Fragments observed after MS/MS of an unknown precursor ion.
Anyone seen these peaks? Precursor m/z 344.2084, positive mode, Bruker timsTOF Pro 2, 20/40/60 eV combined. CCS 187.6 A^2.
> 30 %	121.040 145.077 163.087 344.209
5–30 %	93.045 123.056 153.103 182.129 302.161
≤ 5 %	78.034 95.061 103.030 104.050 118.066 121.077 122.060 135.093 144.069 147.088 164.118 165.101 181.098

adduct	[M+H]+
neutral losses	C3H6 (propene) to 302.161
formula	C18H25N5O2
smiles	CC(C)Nc1ncccc1C(=O)N1CC(CO)C(c2cnn(C)c2)C1
